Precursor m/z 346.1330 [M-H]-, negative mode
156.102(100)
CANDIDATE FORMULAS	C18H22ClN3O2 (+0.6 ppm), C16H26FNO2S2 (+4.0 ppm), C16H27ClNO3P (-4.1 ppm), C17H27Cl2NO2 (-4.6 ppm); 64 CHNOPSFCl formulas within 10 ppm
FORMULA	C18H22ClN3O2
FRAGMENTS	156.102 C8H14NO2-
SMILES	CCC1(C(=O)O)CCCN(Cc2c[nH]nc2-c2cccc(Cl)c2)C1
INSTRUMENT	Bruker timsTOF Pro 2
COLLISION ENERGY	60 eV
CCS	206.8
